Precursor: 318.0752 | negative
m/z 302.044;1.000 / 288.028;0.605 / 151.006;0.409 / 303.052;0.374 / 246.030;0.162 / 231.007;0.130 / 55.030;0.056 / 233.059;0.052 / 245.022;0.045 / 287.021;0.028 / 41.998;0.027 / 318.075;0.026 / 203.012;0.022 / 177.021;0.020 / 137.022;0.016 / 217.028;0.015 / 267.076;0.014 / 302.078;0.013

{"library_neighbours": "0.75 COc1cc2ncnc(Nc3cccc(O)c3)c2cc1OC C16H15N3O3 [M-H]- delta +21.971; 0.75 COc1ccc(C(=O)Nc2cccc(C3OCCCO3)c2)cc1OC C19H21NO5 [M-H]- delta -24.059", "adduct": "[M-H]-", "candidate_formulas": "C8H15F2N3O8 (-0.8 ppm), C10H20F2NO4PS (+1.9 ppm), C11H14FN3O7 (+2.8 ppm), C14H14ClN5O2 (-3.5 ppm), C7H13F4N7OS (-4.3 ppm); 35 CHNOPSFCl formulas within 5 ppm", "formula": "C14H14ClN5O2", "precursor_ion": "C14H13ClN5O2-", "diagnostic_ions": "41.998 = cyanate", "smiles": "Cn1c(=O)c2c(nc(Nc3cccc(Cl)c3)n2C)n(C)c1=O", "name": "8-(3-chloroanilino)-1,3,7-trimethyl-3,7-dihydro-1H-purine-2,6-dione", "instrument": "Orbitrap ID-X", "collision_energy": "NCE 60%"}
